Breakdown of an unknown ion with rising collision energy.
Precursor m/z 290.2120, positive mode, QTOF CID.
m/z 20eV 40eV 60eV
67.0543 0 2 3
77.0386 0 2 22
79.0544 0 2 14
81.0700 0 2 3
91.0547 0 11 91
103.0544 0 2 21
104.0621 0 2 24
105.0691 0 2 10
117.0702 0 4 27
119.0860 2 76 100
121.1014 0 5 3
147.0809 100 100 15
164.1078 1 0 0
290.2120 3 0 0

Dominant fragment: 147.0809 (C10H11O+) at low energy, 119.0860 (C9H11+) at high energy.
Question: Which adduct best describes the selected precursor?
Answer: [M+H]+
Question: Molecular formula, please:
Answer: C18H27NO2
Question: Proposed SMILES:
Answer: Cc1cc(C)c(C(=O)NCCC2CCOC(C)C2)c(C)c1
